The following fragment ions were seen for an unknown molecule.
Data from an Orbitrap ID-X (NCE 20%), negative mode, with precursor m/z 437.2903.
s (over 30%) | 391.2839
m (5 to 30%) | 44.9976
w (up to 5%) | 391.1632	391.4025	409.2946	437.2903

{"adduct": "[M+HCOO]-", "neutral_mass": "392.2927", "precursor_ion": "C25H41O6-", "fragments": "391.2839 C24H39O4-; 44.9976 CHO2-", "neutral_losses": "CH2O2 (formic acid from the adduct) to 391.2839", "formula": "C24H40O4", "rdbe": "5", "class": "Steroids and steroid derivatives / Bile acids, alcohols and derivatives", "np_class": "Terpenoids; Steroids; Cholane steroids", "groups": "carboxylic acid; alcohol; steroid-type tetracycle", "smiles": "CC(CCC(=O)O)C1CCC2C3C(O)CC4CC(O)CCC4(C)C3CCC12C"}
